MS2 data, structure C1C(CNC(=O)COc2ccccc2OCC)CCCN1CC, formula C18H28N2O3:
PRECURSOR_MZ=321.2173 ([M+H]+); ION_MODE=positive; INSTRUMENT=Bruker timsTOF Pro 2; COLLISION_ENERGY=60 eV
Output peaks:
# mz Abund ion
72.0814 22 C4H10N+
77.0394 30 C6H5+
82.0658 26 C5H8N+
84.0814 57 C5H10N+
96.0815 62 C6H10N+
110.0969 100 C7H12N+
112.1125 47 C7H14N+
124.1126 31 C8H14N+
CCS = 176.4
